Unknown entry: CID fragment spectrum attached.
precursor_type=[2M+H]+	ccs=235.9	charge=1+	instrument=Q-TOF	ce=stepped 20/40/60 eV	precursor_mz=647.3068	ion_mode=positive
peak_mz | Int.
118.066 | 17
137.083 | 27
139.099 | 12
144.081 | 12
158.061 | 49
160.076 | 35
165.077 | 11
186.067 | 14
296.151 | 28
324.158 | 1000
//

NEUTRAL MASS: 323.1495
PRECURSOR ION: C32H35N14O2+
FORMULA: C16H17N7O
RDBE: 12
SMILES: Cc1c(C(=O)N2CCn3c(C)nnc3C2)nnn1-c1ccccc1
